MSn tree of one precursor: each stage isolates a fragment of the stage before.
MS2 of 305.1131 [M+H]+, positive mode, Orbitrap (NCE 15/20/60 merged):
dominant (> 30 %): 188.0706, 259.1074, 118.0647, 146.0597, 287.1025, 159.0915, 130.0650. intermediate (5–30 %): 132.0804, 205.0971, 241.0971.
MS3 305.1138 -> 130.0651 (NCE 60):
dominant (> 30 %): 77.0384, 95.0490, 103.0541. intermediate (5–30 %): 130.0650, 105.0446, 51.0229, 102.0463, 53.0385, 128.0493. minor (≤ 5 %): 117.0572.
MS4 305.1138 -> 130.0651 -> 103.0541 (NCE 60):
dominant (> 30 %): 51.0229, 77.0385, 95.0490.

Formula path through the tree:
C15H17N2O5+ -(C6H9NO5)-> C9H8N+ -(CHN)-> C8H7+
- Provide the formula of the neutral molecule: C15H16N2O5
- So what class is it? Organic acids and derivatives > Carboxylic acids and derivatives > Amino acids, peptides, and analogues
- Compound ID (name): N-(3-carboxypropanoyl)tryptophan
- Translate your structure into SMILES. O=C(O)CCC(=O)NC(Cc1c[nH]c2ccccc12)C(=O)O
